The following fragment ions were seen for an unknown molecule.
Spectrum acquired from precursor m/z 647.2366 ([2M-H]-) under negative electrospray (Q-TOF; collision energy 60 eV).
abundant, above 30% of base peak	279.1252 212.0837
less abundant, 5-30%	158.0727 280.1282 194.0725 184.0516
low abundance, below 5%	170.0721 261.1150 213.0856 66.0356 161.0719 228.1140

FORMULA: C17H16N4O3
RDBE: 12
NAME: 1-{3-[3-(1H-pyrrol-1-yl)propanamido]phenyl}-1H-pyrazole-3-carboxylic acid
SMILES: O=C(CCn1cccc1)Nc1cccc(-n2ccc(C(=O)O)n2)c1
